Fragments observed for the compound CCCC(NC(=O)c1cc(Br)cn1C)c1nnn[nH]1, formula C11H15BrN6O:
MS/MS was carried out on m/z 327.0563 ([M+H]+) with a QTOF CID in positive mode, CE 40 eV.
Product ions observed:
Dominant, over 30% at m/z 185.9556 [C6H5BrNO+].
Intermediate, 5 to 30% at m/z 78.0341 [C5H4N+]; 79.0411 [C5H5N+]; 130.9497; 157.9606 [C5H5BrN+].
Minor, up to 5% at m/z 81.0576 [C5H7N+].
